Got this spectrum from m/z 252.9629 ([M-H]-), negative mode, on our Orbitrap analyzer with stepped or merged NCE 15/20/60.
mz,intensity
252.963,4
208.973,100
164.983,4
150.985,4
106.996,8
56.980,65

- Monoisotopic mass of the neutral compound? 253.9708
- Top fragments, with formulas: 208.973 C9H5O2S2-; 164.983 C8H5S2-
- Annotate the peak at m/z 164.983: C8H5S2-
- Formula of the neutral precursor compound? C10H6O4S2
- Structural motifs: carboxylic acid, thiophene
- Can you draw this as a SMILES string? O=C(O)c1ccc(-c2ccc(C(=O)O)s2)s1
